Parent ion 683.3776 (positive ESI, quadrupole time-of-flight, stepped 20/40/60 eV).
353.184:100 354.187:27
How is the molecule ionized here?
[2M+Na]+
Monoisotopic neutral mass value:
330.1943
Elemental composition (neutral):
C19H26N2O3
Deduce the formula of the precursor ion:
C38H52N4NaO6+
Q: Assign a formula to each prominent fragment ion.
353.184 C19H26N2NaO3+
